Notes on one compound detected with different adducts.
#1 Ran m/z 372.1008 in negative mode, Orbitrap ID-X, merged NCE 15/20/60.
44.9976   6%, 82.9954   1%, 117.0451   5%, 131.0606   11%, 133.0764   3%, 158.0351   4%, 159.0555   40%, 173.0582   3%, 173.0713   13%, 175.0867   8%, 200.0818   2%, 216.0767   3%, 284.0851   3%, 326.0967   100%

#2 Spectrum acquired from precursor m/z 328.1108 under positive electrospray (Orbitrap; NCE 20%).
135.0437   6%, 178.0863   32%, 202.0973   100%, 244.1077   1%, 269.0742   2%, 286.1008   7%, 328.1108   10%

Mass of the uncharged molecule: 327.1026 from 372.1008 as [M+HCOO]-; 327.1035 from 328.1108 as [M+H]+.
Elemental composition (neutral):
C17H17N3O2S
What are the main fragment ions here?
from the [M+HCOO]- precursor, 175.0867 C10H11N2O-; 173.0713 C10H9N2O-; 159.0555 C9H7N2O-; 131.0606 C8H7N2-; 117.0451 C7H5N2-
Elucidated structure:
CC(=O)Nc1ccc(C2=NN(C(C)=O)C(c3cccs3)C2)cc1
